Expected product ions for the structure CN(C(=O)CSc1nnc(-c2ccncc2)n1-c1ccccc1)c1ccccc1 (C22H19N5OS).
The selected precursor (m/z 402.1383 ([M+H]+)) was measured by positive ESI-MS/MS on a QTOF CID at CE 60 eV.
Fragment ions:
Less abundant, 5-30%: m/z 78.0341 [C5H4N+] 91.0545 [C7H7+] 106.0292 120.0812 [C8H10N+] 196.0872 225.0487 253.0547 [C13H9N4S+]
Abundant, 30-100%: m/z 105.0451
